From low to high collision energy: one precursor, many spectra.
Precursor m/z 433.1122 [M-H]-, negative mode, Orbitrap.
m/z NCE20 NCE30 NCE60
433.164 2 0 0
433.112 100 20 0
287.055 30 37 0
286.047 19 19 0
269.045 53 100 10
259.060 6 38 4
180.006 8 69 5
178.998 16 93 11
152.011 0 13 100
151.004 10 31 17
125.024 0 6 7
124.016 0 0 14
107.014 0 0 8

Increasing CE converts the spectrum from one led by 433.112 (C21H21O10-) to one led by 152.011 (C7H4O4-).
Fragments	287.055 C15H11O6-, 286.047 C15H10O6-, 269.045 C15H9O5-, 259.060 C14H11O5-, 180.006 C8H4O5-, 178.998 C8H3O5-, 152.011 C7H4O4-, 151.004 C7H3O4-
Formula	C21H22O10
Class	Flavonoids / Flavonoid glycosides
Smiles	CC1OC(OC2C(=O)c3c(O)cc(O)cc3OC2c2ccc(O)cc2)C(O)C(O)C1O
Name	Engeletin
